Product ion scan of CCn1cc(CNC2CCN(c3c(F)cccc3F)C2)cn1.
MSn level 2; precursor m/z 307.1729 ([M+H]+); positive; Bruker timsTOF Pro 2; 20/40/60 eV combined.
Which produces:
1) 81.045	42
2) 91.055	5
3) 109.076	100
4) 197.089	4
Ion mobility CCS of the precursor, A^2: 173.0
